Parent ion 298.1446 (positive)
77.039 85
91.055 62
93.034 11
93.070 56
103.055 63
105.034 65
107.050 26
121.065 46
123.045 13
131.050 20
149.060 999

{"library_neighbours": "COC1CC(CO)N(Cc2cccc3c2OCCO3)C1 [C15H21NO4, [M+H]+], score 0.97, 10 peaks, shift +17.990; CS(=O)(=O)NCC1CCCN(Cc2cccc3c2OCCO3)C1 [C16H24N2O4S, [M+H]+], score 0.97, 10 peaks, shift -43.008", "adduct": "[M+H]+", "neutral_mass": "297.1365", "candidate_formulas": "C18H19NO3 (+2.8 ppm), C8H17F2N7O3 (+4.1 ppm), C11H16FN7O2 (+8.0 ppm); 25 CHNOPSFCl formulas within 10 ppm", "formula": "C18H19NO3", "rdbe": "10", "smiles": "c1ccc2c(c1)CC(CNCc1cccc3c1OCCO3)O2", "instrument": "Bruker timsTOF Pro 2", "collision_energy": "40 eV", "ccs": "170.5"}
